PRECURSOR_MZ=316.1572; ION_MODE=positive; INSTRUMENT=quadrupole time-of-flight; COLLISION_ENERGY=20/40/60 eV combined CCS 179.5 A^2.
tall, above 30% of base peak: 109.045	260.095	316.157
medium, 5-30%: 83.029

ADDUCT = [M+H]+
FORMULA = C16H18FN5O
FRAGMENTS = 260.095 C12H11FN5O+; 109.045 C7H6F+
GROUPS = nitrile, urea, benzene ring, pyrazole, aryl fluoride
SMILES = CC(C)(C)n1cc(C#N)c(NC(=O)NCc2cccc(F)c2)n1
